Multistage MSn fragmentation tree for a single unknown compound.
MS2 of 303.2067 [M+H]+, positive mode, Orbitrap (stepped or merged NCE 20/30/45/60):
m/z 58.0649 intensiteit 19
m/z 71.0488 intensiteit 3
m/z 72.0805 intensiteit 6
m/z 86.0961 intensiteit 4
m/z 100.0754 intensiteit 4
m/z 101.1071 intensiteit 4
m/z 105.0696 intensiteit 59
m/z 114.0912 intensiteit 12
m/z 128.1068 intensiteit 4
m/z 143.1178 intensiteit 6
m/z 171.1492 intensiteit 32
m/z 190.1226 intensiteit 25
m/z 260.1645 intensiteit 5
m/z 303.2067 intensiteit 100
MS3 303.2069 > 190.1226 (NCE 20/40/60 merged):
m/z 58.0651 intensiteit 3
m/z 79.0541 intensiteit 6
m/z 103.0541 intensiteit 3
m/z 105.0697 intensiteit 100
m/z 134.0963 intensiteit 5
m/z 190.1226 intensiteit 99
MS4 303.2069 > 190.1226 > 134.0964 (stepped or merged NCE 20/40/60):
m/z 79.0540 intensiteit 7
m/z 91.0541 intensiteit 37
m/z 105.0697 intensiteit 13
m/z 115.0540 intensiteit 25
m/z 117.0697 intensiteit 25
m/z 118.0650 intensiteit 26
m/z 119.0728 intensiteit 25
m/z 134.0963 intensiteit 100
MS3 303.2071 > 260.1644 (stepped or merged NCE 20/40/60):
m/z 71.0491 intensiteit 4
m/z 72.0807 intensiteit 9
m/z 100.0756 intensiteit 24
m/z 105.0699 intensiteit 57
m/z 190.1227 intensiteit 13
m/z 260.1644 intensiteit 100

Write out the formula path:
C18H27N2O2+ -(C6H11NO)-> C12H16NO+ -(C3H4O)-> C9H12N+
C18H27N2O2+ -(C2H5N)-> C16H22NO2+
Q: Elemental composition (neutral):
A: C18H26N2O2
Q: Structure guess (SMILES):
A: Cc1cccc(CC(=O)N2CCCN(C3CCOC3)CC2)c1
